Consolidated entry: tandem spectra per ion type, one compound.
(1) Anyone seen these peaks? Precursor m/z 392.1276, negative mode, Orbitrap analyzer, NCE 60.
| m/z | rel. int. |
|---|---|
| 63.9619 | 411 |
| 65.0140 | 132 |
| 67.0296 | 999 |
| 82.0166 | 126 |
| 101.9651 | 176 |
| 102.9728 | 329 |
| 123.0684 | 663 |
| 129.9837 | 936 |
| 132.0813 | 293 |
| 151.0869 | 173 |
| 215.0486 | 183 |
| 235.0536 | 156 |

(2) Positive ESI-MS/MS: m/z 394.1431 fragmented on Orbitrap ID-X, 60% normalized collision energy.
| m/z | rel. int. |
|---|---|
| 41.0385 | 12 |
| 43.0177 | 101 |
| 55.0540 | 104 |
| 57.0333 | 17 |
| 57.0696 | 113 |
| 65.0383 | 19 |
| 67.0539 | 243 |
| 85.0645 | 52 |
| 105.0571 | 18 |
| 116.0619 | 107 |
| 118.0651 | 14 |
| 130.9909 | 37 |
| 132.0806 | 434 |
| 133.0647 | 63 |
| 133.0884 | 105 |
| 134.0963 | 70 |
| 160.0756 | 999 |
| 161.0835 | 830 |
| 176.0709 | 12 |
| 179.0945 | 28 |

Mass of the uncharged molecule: 393.1349 from 392.1276 as [M-H]-; 393.1358 from 394.1431 as [M+H]+.
1. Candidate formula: C18H23N3O5S
2. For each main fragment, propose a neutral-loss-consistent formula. from the [M+H]+ precursor, 161.0835 C10H11NO+, 160.0756 C10H10NO+, 132.0806 C9H10N+, 67.0539 C5H7+, 57.0696 C4H9+
3. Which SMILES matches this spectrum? CN(c1cccc(CCC(=O)O)c1)S(=O)(=O)c1cnn(C2CCOCC2)c1
